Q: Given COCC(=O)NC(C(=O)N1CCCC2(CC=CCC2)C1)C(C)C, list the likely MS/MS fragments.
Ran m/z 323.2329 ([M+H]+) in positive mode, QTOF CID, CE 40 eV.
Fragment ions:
pic 67.055 intensité 2.5 C5H7+ | pic 72.081 intensité 2.3 C4H10N+ | pic 79.055 intensité 3.3 C6H7+ | pic 81.070 intensité 3.6 C6H9+ | pic 84.081 intensité 23.9 C5H10N+ | pic 86.097 intensité 3.4 C5H12N+ | pic 93.071 intensité 8.1 C7H9+ | pic 107.086 intensité 4.7 C8H11+ | pic 116.108 intensité 7.8 C6H14NO+ | pic 135.117 intensité 4.9 C10H15+ | pic 144.103 intensité 38.8 C7H14NO2+ | pic 152.144 intensité 100.0 C10H18N+
